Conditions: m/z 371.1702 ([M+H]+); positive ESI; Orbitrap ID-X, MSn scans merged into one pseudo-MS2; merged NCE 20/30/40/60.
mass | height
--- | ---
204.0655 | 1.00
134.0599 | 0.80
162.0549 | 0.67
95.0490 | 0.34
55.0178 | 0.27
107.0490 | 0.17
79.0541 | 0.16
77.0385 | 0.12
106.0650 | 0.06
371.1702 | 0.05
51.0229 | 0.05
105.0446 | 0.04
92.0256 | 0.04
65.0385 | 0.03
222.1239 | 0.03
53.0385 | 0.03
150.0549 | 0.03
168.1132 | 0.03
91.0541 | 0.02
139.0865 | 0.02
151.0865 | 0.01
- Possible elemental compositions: C14H31ClN4OS2 (+0.4 ppm), C11H23F5N4O4 (-2.8 ppm), C19H22N4O4 (-3.2 ppm); 39 CHNOPSFCl formulas within 5 ppm
- Proposed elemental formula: C19H22N4O4
- Which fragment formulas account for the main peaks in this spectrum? 204.0655 C11H10NO3+; 162.0549 C9H8NO2+; 134.0599 C8H8NO+; 107.0490 C7H7O+; 95.0490 C6H7O+; 79.0541 C6H7+; 77.0385 C6H5+; 55.0178 C3H3O+
- Key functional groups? amide, lactam, benzene ring, piperidine
- Assigned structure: Cc1noc(C2CCCN(C(=O)CCN3C(=O)COc4ccccc43)C2)n1
